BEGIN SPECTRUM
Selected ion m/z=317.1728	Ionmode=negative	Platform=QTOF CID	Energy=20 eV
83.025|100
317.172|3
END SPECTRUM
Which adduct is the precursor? [M+CH3COO]-. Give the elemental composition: C12H22N2O4. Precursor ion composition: C14H25N2O6-. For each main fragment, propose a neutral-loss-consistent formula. 83.025 C3H3N2O-. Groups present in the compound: amide; methoxy; morpholine. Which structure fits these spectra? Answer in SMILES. COCC1CN(C(=O)CNC(C)=O)CC(C)(C)O1.
